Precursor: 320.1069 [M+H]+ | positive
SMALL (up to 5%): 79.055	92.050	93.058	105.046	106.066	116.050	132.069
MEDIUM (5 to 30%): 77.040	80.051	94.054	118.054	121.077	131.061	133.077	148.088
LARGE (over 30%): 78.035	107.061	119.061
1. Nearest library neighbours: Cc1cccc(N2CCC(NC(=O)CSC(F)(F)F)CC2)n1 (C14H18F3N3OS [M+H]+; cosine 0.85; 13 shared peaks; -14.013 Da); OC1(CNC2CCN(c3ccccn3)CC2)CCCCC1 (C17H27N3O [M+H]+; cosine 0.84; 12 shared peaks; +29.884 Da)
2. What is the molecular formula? C15H17N3O3S
3. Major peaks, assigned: 148.088 C8H10N3+; 133.077 C8H9N2+; 131.061 C8H7N2+; 121.077 C7H9N2+; 119.061 C7H7N2+; 107.061 C6H7N2+; 78.035 C5H4N+; 77.040 C6H5+
4. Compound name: 2-methoxy-N-[1-(pyridin-2-yl)azetidin-3-yl]benzene-1-sulfonamide
5. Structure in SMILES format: COc1ccccc1S(=O)(=O)NC1CN(c2ccccn2)C1
6. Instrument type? Bruker timsTOF Pro 2
7. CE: 60 eV
8. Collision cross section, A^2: 172.6
